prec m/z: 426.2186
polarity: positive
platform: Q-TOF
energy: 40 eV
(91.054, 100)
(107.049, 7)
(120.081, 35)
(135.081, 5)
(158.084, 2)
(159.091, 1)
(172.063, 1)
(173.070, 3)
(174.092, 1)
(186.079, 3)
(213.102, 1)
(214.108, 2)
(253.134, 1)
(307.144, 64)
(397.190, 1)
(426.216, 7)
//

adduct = [M+H]+
formula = C27H27N3O2
smiles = O=C1CC(c2nc3ccccc3n2CCCOc2ccccc2)CN1Cc1ccccc1
